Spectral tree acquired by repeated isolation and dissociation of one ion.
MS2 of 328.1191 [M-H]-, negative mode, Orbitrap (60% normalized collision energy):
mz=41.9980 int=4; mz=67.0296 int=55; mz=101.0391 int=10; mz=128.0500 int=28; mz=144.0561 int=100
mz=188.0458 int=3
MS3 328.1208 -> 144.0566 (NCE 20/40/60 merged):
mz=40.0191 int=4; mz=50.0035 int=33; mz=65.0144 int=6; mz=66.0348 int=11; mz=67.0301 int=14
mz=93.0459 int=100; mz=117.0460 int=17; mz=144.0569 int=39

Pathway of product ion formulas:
C19H14N5O- -(C11H8N2O)-> C8H6N3-
FORMULA	C19H15N5O
SMILES	O=C(NCc1ccnc(-n2ccnc2)c1)c1cncc2ccccc12
